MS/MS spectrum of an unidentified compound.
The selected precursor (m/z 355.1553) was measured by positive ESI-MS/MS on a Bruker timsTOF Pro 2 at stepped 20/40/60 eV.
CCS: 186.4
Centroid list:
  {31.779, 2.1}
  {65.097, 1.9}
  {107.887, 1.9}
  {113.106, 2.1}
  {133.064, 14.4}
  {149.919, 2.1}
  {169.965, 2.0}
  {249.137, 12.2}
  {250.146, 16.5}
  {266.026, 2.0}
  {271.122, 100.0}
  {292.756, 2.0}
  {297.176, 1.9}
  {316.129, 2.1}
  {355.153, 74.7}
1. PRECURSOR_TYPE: [M+Na]+
2. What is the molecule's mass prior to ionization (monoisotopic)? 332.1649
3. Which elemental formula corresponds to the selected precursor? C17H21FN4NaO2+
4. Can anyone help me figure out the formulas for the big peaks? 271.122 C14H17FN2NaO+; 133.064 C9H9O+
5. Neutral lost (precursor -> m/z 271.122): C3H4N2O
6. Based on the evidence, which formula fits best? C17H21FN4O2
7. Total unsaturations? 9
8. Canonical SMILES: Cc1noc(C2CN(C(=O)c3cc(C)c(F)c(C)c3)CCN2C)n1
9. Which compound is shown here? 4-(4-fluoro-3,5-dimethylbenzoyl)-1-methyl-2-(3-methyl-1,2,4-oxadiazol-5-yl)piperazine
